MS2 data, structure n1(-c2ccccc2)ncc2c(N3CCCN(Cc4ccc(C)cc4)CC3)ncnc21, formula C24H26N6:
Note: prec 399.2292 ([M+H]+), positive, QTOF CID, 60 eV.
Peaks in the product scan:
#1 (105.070 100)
#2 (77.039 13)
#3 (79.055 13)
#4 (103.055 10)
#5 (224.094 8)
#6 (252.125 5)
#7 (197.082 3)
Collision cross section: 198.8
